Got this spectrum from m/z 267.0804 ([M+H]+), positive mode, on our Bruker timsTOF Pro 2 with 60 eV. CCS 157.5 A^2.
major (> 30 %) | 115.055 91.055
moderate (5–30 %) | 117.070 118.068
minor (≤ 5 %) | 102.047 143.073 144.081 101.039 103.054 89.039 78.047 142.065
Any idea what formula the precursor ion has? C12H15N2O3S+. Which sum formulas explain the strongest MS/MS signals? 143.073 C10H9N+; 91.055 C7H7+. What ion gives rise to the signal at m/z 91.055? C7H7+. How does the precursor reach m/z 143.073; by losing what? C2H6NO3S. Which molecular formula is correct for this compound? C12H14N2O3S. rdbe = 7. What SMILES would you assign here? C(NS(C)(=O)=O)c1coc(-c2ccc(C)cc2)n1.
